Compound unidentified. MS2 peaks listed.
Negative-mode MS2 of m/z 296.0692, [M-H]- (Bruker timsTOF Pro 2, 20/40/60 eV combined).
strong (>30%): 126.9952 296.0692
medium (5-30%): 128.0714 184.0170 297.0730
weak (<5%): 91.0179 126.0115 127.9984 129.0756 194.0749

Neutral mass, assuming [M-H]-: 296.0692 + 1.0073 = 297.0765 Da.
Elemental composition C14H16ClNO4 (-1.0 ppm, RDBE 7), picked from 43 formulas within 10 ppm.
Can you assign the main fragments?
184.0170 C8H7ClNO2-, loss of C6H8O2
128.0714 C6H10NO2-, loss of C8H5ClO2
126.9952 C6H4ClO-, loss of C8H11NO3
Substructures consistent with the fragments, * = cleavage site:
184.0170 *N(*)C(=O)COc1ccccc1Cl
128.0714 *N1CCC(C)(C(=O)O)C1
126.9952 *Oc1ccccc1Cl
The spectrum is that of 1-[2-(2-chlorophenoxy)acetyl]-3-methylpyrrolidine-3-carboxylic acid, C14H16ClNO4, SMILES CC1(C(=O)O)CCN(C(=O)COc2ccccc2Cl)C1.
